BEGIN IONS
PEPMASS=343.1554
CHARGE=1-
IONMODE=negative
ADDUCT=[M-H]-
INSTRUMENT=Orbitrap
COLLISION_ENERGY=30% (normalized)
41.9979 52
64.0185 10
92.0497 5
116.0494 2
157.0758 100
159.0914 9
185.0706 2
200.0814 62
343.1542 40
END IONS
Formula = C21H20N4O
Smiles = N(CCc1c[nH]c2ccccc12)C(=O)c1c(C)cnn1-c1ccccc1
